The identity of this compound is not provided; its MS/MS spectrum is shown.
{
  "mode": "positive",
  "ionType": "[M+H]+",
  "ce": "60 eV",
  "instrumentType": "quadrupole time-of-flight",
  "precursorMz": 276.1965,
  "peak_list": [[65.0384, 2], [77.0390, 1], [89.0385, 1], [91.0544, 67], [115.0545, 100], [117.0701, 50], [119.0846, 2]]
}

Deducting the [M+H]+ adduct from the precursor gives 276.1965 - 1.0073 = 275.1892 Da.
Entry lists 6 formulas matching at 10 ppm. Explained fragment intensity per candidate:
C10H25N7S 0.0 ppm, 1%
C17H25NO2 +2.5 ppm, 100%
C12H26ClN5 +5.6 ppm, 0%
C10H22FN7O +8.1 ppm, 1%
Assigned: C17H25NO2; ppm error +2.5; rings + double bonds 6.
So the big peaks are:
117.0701 C9H9+, loss of C8H17NO2
115.0545 C9H7+, loss of C8H19NO2
91.0544 C7H7+, loss of C10H19NO2; benzyl/tropylium
Assigned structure OCCC1CCCC1NCc1cccc2c1CCOC2; molecular formula C17H25NO2.
